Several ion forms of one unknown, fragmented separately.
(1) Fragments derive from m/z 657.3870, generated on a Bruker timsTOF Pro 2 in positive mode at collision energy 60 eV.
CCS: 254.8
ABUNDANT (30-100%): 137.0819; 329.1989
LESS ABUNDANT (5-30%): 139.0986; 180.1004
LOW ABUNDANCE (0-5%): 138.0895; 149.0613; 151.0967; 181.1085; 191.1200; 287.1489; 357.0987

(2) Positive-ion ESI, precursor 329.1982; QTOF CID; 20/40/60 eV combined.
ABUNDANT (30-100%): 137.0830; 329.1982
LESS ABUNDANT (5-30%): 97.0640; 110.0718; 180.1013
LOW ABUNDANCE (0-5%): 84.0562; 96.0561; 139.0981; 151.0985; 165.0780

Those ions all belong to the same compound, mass 328.1899 from 657.3870 as [2M+H]+, 328.1909 from 329.1982 as [M+H]+.
Which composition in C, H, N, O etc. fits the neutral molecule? C18H24N4O2. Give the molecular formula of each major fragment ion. from the [M+H]+ precursor, 139.0981 C6H11N4+; 137.0830 C6H9N4+; 110.0718 C5H8N3+; 96.0561 C4H6N3+. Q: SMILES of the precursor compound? c1cc(C(C)C)cc(OCC(=O)N2CCn3c(C)nnc3C2)c1C.
